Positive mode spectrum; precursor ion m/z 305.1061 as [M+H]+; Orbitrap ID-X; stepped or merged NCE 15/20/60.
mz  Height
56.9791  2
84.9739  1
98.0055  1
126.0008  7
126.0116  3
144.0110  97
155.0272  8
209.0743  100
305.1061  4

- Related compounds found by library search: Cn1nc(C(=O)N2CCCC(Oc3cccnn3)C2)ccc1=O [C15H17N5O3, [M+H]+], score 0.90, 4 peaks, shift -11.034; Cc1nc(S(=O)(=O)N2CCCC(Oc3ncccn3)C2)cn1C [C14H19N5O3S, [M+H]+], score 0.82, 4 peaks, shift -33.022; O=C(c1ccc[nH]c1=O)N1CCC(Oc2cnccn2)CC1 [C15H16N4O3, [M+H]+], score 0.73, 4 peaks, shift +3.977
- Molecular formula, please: C14H16N4O2S
- Detected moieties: amide, piperidine, thiazole
- What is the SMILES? Cc1nc(C(=O)N2CCCC(Oc3cnccn3)C2)cs1
